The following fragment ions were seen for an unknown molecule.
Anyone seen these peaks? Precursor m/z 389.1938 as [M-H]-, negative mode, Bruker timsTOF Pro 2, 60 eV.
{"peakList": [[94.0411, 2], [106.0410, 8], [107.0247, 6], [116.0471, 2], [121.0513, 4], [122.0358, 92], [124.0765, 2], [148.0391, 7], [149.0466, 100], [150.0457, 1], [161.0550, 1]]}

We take [M-H]-, so the intact neutral weighs 389.1938 + 1.0073 = 390.2011 Da.
Elemental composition C18H26N6O4 (-1.2 ppm, RDBE 9), picked from 77 formulas within 10 ppm.
Product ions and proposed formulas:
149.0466 C6H5N4O-, loss of C12H20N2O3
121.0513 C5H5N4-, loss of C13H20N2O4
106.0410 C5H4N3-, loss of C13H21N3O4
Pretty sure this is C(=O)(CCC(=O)NC(C)C(C)N1CCOCC1)Nc1ccc2[nH]c(=O)[nH]c2n1 - formula checks out as C18H26N6O4.
